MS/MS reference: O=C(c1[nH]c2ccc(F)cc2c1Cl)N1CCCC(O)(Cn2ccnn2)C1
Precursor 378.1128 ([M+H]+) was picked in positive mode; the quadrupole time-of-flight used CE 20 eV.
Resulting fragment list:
dominant (30-100%) at m/z 96.0813 [C6H10N+], 183.1248, 209.1041 [C9H13N4O2+], 378.1139 [C17H18ClFN5O2+].
intermediate (5-30%) at m/z 114.0918 [C6H12NO+], 155.1183, 165.1139 [C8H13N4+], 195.9968 [C9H4ClFNO+], 279.0706 [C14H13ClFN2O+], 309.0807 [C15H15ClFN2O2+].
minor (0-5%) at m/z 84.0815 [C5H10N+], 138.0920, 181.0979, 291.0707 [C15H13ClFN2O+], 360.1029 [C17H16ClFN5O+].
CCS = 186.7
